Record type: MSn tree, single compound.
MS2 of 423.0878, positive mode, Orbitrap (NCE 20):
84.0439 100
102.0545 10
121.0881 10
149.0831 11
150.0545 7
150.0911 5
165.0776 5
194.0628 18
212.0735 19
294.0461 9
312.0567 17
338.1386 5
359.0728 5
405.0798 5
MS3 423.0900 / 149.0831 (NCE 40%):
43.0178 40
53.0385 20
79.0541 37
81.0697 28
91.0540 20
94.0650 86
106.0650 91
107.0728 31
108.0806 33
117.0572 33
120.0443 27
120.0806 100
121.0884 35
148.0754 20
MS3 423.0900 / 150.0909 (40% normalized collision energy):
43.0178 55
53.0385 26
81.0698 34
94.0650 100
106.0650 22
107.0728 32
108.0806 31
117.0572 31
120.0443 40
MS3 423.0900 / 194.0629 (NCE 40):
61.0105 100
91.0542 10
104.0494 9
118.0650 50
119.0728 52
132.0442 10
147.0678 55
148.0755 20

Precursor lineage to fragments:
C15H23N2O8S2+, minus C5H11NO7S gives C10H12NOS+
ADDUCT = [M+H]+
FORMULA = C15H22N2O8S2
SMILES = Cc1ccc(S(=O)(=O)NC(CCC(=O)O)C(=O)O)c(C)c1N(C)S(C)(=O)=O
